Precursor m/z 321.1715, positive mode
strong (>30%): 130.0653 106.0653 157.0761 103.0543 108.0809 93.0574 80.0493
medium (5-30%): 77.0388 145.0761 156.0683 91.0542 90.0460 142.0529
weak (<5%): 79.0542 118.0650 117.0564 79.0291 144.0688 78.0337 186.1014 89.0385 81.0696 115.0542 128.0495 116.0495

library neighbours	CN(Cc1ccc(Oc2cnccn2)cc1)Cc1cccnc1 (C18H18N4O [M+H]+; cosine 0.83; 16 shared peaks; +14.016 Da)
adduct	[M+H]+
formula	C19H20N4O
diagnostic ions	91.0542 = benzyl/tropylium; 77.0388 = phenyl
smiles	CC(c1cccnc1)N(C)Cc1ccc(Oc2cnccn2)cc1
instrument	Bruker timsTOF Pro 2
collision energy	60 eV
ccs	169.3
